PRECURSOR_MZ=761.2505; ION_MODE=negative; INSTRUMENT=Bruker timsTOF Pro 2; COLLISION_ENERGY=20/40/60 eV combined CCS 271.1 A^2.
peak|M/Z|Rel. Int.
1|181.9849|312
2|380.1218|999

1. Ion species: [2M-H]-
2. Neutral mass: 381.1293
3. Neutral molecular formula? C16H23N5O2S2
4. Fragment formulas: 181.9849 C6H4N3S2-
5. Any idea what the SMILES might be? CC(C)CN1CCOC(CNC(=O)Nc2nnc(-c3ccsc3)s2)C1
